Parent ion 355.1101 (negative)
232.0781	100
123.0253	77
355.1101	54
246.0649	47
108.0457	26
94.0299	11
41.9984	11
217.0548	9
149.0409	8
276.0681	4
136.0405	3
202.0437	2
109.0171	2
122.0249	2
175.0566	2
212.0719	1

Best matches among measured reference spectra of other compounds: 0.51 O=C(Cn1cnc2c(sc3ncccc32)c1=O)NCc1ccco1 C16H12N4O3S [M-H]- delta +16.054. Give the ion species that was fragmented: [M-H]-. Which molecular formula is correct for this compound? C19H17FN2O4. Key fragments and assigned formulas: 246.0649 C12H10N2O4-, 232.0781 C13H11FNO2-, 123.0253 C7H4FO-, 108.0457 C6H6NO-, 94.0299 C5H4NO-. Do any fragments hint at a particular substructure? 41.9984 = cyanate. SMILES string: Cn1cc(OCc2ccc(F)cc2)c(=O)cc1C(=O)NCc1ccco1. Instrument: Orbitrap ID-X. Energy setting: NCE 20.
